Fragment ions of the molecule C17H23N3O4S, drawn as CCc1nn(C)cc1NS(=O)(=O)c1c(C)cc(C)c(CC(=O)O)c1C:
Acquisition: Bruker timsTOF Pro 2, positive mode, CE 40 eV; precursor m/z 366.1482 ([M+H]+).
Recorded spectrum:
strong (>30%): 84.0687 110.0718 124.0876 125.0953
medium (5-30%): 69.0455 70.0531 109.0764 366.1479
weak (<5%): 83.0605 93.0452 107.0613 110.0846 241.1572 272.1405
